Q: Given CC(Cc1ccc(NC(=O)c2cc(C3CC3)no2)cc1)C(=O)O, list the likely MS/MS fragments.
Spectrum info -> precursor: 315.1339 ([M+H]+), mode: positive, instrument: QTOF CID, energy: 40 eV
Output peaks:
77.039(0.04) C6H5+
80.050(0.23) C5H6N+
82.066(0.09) C5H8N+
106.066(0.75) C7H8N+
107.050(0.94)
108.045(1.00) C6H6NO+
110.060(0.03) C6H8NO+
115.055(0.04) C9H7+
117.058(0.04) C8H7N+
117.070(0.05) C9H9+
118.065(0.07) C8H8N+
122.061(0.07) C7H8NO+
132.045(0.11) C8H6NO+
132.081(0.36) C9H10N+
134.097(0.15) C9H12N+
135.056(0.05) C7H7N2O+
136.040(0.23) C7H6NO2+
146.061(0.06) C9H8NO+
160.075(0.06) C10H10NO+
241.098(0.47) C14H13N2O2+
CCS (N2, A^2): 183.6
